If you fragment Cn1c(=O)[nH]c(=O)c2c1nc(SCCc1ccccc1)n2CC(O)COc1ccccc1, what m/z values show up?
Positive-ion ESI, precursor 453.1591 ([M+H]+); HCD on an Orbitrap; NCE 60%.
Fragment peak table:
strong [30-100%]:
105.069 [C8H9+]
medium [5-30%]:
79.054 [C6H7+] 103.054 [C8H7+] 133.064 [C9H9O+]
weak [0-5%]:
91.054 [C7H7+] 95.049 [C6H7O+] 115.054 [C9H7+] 117.070 [C9H9+] 199.028 [C6H7N4O2S+]
